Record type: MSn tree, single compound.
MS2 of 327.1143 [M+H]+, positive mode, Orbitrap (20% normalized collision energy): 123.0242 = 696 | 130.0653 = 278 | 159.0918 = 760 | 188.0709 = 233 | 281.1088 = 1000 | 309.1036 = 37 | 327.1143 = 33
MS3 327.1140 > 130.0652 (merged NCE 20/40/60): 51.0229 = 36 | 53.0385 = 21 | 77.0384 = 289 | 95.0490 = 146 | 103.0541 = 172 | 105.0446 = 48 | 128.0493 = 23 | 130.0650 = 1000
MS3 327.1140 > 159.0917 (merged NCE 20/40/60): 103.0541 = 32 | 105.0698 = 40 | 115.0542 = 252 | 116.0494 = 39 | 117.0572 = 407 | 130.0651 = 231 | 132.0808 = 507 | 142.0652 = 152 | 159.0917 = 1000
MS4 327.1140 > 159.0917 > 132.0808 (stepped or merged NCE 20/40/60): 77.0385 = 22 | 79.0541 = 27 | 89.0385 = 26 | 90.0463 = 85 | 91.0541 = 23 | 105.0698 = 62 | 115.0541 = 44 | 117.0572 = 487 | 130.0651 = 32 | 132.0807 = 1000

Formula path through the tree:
C18H16FN2O3+ -(C9H8FNO3)-> C9H8N+
C18H16FN2O3+ -(C8H5FO3)-> C10H11N2+ -(CHN)-> C9H10N+
Identify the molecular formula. C18H15FN2O3
Is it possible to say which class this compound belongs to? Benzenoids > Benzene and substituted derivatives > Benzoic acids and derivatives
Predicted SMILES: O=C(NC(Cc1c[nH]c2ccccc12)C(=O)O)c1ccc(F)cc1
